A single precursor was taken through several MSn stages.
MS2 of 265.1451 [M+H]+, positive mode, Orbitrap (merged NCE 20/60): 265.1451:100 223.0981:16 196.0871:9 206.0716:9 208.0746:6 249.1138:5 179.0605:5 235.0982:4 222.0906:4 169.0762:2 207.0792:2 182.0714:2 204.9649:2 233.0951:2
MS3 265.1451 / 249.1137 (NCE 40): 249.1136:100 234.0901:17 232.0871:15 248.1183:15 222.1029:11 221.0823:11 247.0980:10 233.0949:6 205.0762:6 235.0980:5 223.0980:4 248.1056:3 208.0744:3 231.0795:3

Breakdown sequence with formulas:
C16H17N4+, minus CH4 gives C15H13N4+
formula	C16H16N4
smiles	CC1CCc2nc(N)c(C#N)c(-c3cccnc3)c2C1
